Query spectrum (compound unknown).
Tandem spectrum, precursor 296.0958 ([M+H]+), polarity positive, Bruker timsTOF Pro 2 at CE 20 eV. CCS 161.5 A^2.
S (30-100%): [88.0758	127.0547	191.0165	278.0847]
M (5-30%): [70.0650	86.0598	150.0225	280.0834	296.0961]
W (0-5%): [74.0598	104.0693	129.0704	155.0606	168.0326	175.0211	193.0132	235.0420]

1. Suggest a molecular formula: C14H17NO4S
2. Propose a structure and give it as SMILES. O=S(=O)(c1ccc2ccccc2c1)N(CCO)CCO
3. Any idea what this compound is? N,N-bis(2-hydroxyethyl)naphthalene-2-sulfonamide
